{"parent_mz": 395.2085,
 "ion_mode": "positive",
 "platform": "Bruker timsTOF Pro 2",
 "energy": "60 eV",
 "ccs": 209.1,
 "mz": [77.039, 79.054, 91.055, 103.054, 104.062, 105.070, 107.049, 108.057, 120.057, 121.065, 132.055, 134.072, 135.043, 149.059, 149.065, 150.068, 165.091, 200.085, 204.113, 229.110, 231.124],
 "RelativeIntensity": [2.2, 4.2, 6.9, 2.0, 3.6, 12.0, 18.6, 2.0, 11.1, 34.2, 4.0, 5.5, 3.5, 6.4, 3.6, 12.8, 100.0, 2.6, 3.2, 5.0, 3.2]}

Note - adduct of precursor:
[M+H]+
Give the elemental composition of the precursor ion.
C22H27N4O3+
Composition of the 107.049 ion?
C7H7O+
Formula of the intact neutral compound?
C22H26N4O3
Suggested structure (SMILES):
COc1cc(C)c(CN(C)c2ccc(-c3nc(C)c(C)c(=O)[nH]3)cn2)cc1OC
